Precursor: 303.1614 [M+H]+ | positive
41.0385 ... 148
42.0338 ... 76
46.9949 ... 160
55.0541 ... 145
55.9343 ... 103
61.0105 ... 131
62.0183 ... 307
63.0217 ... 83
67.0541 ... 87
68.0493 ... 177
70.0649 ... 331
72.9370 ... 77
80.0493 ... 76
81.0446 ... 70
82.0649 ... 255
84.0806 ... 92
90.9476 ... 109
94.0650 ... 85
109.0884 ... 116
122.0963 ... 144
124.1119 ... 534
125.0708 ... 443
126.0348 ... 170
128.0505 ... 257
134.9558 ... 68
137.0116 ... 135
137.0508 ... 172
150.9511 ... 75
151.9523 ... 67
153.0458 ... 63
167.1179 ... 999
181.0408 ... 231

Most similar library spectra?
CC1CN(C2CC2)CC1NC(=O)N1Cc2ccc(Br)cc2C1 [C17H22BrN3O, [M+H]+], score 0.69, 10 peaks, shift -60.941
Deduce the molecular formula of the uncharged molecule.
C16H19FN4O
Functional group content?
amide; tertiary amine; pyridine; pyrrolidine; imidazole; aryl fluoride
Which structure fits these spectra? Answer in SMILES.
C(=O)(NC1CN(C2CC2)CC1C)c1ncc2c(F)cccn12
Instrument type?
Orbitrap ID-X
CE:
NCE 60%
